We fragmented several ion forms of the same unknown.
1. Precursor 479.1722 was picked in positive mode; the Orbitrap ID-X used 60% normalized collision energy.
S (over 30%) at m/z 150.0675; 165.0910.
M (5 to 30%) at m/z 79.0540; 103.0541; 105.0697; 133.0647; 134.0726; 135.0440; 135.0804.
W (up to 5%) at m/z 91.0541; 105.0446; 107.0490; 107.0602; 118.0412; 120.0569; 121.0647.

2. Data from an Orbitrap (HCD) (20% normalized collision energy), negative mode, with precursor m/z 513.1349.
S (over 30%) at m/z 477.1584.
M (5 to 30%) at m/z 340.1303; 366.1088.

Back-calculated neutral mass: 478.1649 from 479.1722 as [M+H]+, 478.1655 from 513.1349 as [M+Cl]-.
Identify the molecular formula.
C25H23FN4O5
Assigned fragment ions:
from the [M+Cl]- precursor, 477.1584 C25H22FN4O5-, 366.1088 C19H16N3O5-, 340.1303 C18H18N3O4-
Predicted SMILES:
COc1ccc(CCn2c(=O)c3ncccc3n(CC(=O)Nc3ccc(F)cc3)c2=O)cc1OC
